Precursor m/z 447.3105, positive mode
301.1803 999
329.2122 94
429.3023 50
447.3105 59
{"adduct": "[M+H-H2O]+", "neutral_mass": "464.3138", "formula": "C27H44O6", "neutral_losses": "H2O (water) to 429.3023", "class": "Lipids and lipid-like molecules > Steroids and steroid derivatives", "smiles": "CC(C)CCC(O)C(C)(O)C1CCC2(O)C3=CC(=O)C4CC(O)C(O)CC4(C)C3CCC12C", "name": "Ponasterone A", "reported_from": "Taxus cuspidata, Taxus brevifolia and 6 more", "instrument": "Orbitrap ID-X", "collision_energy": "NCE 30"}
